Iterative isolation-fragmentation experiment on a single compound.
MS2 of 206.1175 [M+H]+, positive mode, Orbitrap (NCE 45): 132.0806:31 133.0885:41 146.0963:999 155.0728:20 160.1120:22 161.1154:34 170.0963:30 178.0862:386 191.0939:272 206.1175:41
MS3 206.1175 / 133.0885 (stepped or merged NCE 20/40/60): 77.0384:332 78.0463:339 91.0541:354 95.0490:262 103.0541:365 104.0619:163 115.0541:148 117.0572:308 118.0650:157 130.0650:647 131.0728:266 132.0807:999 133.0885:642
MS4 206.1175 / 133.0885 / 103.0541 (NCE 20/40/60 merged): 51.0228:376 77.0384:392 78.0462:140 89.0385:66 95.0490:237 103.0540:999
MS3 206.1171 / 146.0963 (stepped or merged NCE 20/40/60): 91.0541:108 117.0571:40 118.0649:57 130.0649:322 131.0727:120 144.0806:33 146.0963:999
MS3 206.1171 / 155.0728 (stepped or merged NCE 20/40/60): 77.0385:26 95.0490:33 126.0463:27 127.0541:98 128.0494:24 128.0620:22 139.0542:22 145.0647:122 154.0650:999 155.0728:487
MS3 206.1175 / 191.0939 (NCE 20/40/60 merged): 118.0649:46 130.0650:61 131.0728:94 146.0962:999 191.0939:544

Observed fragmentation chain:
C12H16NO2+, minus C3H5O2 gives C9H11N+, minus CH4N gives C8H7+
C12H16NO2+, minus C2H4O2 gives C10H12N+
C12H16NO2+, minus CH7O2 gives C11H9N+
C12H16NO2+, minus CH3 gives C11H13NO2+
- Molecular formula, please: C12H15NO2
- Structure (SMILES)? OC(=O)Cc1ccc2c(c1)CCCN2C
